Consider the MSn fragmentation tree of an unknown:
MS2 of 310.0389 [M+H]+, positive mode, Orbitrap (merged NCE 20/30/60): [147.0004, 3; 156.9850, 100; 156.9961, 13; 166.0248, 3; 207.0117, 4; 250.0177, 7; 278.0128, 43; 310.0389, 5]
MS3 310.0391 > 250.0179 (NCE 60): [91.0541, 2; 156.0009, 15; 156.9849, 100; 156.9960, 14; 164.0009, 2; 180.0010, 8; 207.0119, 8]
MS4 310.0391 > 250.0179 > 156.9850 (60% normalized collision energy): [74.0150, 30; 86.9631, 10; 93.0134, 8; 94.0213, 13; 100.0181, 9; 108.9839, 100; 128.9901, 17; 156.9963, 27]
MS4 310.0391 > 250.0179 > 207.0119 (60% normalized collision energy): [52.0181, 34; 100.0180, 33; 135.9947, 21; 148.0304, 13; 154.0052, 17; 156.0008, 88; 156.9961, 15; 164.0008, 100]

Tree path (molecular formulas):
C13H10ClFN3O3+ -(C2H4O2)-> C11H6ClFN3O+ -(C4H3N3)-> C7H3ClFO+
C13H10ClFN3O3+ -(C2H4O2)-> C11H6ClFN3O+ -(CHNO)-> C10H5ClFN2+
formula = C13H9ClFN3O3
smiles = COC(=O)c1nccnc1NC(=O)c1cc(Cl)ccc1F
